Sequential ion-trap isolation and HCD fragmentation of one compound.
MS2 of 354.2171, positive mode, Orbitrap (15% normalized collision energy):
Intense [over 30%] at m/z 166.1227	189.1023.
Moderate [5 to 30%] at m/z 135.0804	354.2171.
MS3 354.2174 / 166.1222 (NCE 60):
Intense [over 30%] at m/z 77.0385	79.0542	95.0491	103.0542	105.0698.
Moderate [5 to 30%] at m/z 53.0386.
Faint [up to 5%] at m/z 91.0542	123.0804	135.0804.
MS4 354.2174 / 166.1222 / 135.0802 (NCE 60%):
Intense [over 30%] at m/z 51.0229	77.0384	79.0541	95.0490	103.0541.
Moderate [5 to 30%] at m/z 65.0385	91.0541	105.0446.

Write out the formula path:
C21H28N3O2+, minus C11H12N2O gives C10H16NO+, minus CH5N gives C9H11O+
{"adduct": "[M+H]+", "formula": "C21H27N3O2", "smiles": "C(NC(=O)N(C)Cc1cc(C)ccc1OC)C1(c2ccccn2)CCC1"}
